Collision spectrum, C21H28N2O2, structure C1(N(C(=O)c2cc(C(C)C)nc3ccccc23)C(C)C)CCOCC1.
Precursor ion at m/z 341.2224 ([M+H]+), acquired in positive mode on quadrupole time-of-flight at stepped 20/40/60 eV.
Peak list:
over 30% | 341.2241 [C21H29N2O2+] / 172.1126 [C12H14N+]
5 to 30% | 257.1655 [C16H21N2O+] / 215.1186 [C13H15N2O+] / 200.0948 / 199.0875 / 157.0890 [C11H11N+]
